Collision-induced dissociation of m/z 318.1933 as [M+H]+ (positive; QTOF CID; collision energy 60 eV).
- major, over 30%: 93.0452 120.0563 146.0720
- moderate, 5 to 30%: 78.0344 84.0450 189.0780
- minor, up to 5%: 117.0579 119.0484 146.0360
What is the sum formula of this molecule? C16H23N5O2
Structure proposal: CCC1COC(C)CN1C(=O)NC(C)c1nnc2ccccn12
